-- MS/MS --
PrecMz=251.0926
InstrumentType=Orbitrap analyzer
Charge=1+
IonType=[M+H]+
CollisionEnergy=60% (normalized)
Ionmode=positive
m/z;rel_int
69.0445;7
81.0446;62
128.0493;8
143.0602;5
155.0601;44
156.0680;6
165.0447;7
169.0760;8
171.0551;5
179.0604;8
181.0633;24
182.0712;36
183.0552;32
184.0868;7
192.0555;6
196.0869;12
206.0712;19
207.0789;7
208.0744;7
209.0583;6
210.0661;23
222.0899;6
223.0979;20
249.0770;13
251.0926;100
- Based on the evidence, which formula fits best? C14H10N4O
- Annotated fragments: 223.0979 C13H11N4+; 210.0661 C12H8N3O+; 207.0789 C13H9N3+; 206.0712 C13H8N3+; 196.0869 C12H10N3+; 184.0868 C11H10N3+; 182.0712 C11H8N3+; 181.0633 C11H7N3+
- Class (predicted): Organoheterocyclic compounds > Pyridines and derivatives > Bipyridines and oligopyridines
- Name: Olprinone
- Deduced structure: Cc1[nH]c(=O)c(C#N)cc1-c1ccc2nccn2c1
